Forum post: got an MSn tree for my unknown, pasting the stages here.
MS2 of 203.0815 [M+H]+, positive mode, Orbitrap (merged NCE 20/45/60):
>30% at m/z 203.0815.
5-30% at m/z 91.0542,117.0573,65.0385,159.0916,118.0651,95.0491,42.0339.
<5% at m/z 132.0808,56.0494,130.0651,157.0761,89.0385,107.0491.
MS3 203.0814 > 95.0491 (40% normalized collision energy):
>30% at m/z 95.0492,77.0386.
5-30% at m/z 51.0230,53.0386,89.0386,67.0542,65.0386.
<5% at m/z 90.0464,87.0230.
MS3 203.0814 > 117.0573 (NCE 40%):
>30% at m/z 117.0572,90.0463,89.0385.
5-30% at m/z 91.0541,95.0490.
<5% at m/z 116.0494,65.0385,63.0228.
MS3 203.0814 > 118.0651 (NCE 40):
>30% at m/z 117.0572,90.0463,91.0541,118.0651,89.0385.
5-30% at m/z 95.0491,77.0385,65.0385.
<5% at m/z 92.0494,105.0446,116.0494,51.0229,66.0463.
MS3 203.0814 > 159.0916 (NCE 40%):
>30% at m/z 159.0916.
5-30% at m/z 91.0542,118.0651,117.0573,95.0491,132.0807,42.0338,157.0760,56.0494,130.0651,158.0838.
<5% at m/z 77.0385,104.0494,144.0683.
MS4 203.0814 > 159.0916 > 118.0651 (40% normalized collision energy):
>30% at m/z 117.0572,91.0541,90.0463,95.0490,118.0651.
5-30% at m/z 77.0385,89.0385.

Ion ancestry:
C11H11N2O2+ -(C5H4N2O)-> C6H7O+
C11H11N2O2+ -(CO2)-> C10H11N2+ -(C2H3N)-> C8H8N+
FORMULA: C11H10N2O2
SMILES: Cc1ccn(-c2ccc(C(=O)O)cc2)n1
NAME: 4-(3-methyl-1H-pyrazol-1-yl)benzoic acid
